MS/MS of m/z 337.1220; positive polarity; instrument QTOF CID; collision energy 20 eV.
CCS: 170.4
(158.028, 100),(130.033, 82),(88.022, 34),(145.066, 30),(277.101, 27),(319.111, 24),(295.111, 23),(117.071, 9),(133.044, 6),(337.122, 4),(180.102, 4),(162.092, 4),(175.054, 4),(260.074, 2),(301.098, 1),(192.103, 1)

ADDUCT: [M+H]+
NEUTRAL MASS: 336.1144
FORMULA: C16H20N2O4S
RDBE: 8
SMILES: CC(=O)N1CSCC1C(=O)NCC(Cc1ccccc1)C(=O)O
